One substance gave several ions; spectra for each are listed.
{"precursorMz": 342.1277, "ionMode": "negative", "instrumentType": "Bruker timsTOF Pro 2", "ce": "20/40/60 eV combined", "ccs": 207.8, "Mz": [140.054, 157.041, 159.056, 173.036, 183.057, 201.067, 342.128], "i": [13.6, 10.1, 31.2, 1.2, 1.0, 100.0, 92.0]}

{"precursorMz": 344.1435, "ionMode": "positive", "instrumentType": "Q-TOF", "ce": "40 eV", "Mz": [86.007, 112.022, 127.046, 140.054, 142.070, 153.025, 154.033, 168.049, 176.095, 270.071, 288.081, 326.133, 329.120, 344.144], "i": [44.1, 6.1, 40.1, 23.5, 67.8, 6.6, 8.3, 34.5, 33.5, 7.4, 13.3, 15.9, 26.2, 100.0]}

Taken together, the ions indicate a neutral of 343.1350 from 342.1277 as [M-H]-; 343.1362 from 344.1435 as [M+H]+.
{"formula": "C18H21N3O2S", "fragments": "from the [M-H]- precursor, 201.067 C11H9N2O2-; 159.056 C9H7N2O-; 157.041 C9H5N2O-; 140.054 C7H10NS-", "smiles": "CC(C)(C)c1ncc(C(=O)Nc2ccc3c(c2)CCCC(=O)N3)s1"}
